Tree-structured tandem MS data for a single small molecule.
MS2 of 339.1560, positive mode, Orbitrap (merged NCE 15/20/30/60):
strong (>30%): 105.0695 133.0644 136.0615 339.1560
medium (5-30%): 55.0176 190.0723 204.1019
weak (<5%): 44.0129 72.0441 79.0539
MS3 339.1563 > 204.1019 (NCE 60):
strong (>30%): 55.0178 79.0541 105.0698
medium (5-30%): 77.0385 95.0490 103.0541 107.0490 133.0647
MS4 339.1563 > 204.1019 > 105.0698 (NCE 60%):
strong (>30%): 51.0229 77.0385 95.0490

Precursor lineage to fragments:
C17H19N6O2+ -(C5H5N5)-> C12H14NO2+ -(C4H5NO2)-> C8H9+
- Note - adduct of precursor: [M+H]+
- Write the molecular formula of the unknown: C17H18N6O2
- Give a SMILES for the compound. Nc1ncnc2c1ncn2CCC(=O)NC1COc2ccccc2C1
